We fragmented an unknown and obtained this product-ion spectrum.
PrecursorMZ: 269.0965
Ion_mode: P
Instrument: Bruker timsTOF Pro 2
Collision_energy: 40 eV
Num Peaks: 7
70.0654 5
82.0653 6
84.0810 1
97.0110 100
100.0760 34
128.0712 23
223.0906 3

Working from [M+H]+: M = 269.0965 - 1.0073 = 268.0892 Da.
Accurate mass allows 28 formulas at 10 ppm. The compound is C12H16N2O3S (+4.0 ppm, 6 rings plus double bonds).
Main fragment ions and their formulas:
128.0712 C6H10NO2+, loss of C6H7NOS
100.0760 C5H10NO+, loss of C7H7NO2S
97.0110 C5H5S+, loss of C7H12N2O3
82.0653 C5H8N+, loss of C7H9NO3S
70.0654 C4H8N+, loss of C8H9NO3S; pyrrolinium (proline/pyrrolidine immonium)
The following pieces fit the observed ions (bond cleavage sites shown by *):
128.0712 *CN1CCCC1C(=O)O
100.0760 *C(=O)C1CCCN1*
97.0110 *Cc1cccs1
82.0653 *CN1CCCC1*
We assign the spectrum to 1-({[(thiophen-2-yl)methyl]carbamoyl}methyl)pyrrolidine-2-carboxylic acid, formula C12H16N2O3S, SMILES O=C(CN1CCCC1C(=O)O)NCc1cccs1.
